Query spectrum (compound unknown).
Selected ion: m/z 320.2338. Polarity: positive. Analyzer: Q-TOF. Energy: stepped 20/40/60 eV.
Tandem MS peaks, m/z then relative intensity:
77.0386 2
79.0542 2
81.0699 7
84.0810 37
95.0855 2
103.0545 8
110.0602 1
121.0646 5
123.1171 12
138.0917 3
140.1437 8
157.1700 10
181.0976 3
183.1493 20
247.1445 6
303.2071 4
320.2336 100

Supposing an [M+H]+ ion, M works out to 320.2338 - 1.0073 = 319.2265 Da.
Against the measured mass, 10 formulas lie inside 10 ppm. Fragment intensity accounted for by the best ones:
C18H29N3O2 +1.7 ppm, 100%
C15H30FN3O3 -1.9 ppm, 73%
C11H26FN9O +6.5 ppm, 78%
C15H33N3O2S -8.8 ppm, 73%
C18H29N3O2 explains the most fragment signal, so it is taken as the formula (+1.7 ppm, 6 rings plus double bonds).
Fragment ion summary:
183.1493 C10H19N2O+, loss of C8H11NO
157.1700 C9H21N2+, loss of C9H9NO2
123.1171 C9H15+, loss of C9H15N3O2
103.0545 C8H7+, loss of C10H23N3O2
84.0810 C5H10N+, loss of C13H20N2O2; tetrahydropyridinium (piperidine type)
Substructure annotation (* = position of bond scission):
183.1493 *C(=O)NC1CC(C)(C)NC(C)(C)C1
157.1700 *NC1CC(C)(C)NC(C)(C)C1
103.0545 *CC(*)c1ccccc1
Formula C18H29N3O2 - structure CC1(C)CC(NC(=O)NC(CO)c2ccccc2)CC(C)(C)N1.
